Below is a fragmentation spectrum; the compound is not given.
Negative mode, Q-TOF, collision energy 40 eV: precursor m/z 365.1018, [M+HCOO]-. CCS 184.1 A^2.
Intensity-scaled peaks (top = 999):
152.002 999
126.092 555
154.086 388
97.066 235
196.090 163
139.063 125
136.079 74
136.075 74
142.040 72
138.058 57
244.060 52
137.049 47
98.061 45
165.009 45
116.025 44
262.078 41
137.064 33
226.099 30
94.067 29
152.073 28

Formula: C15H17ClN4O2
Smiles: CNC(=O)C12CCOCC1CN(c1nccc(C#N)c1Cl)C2
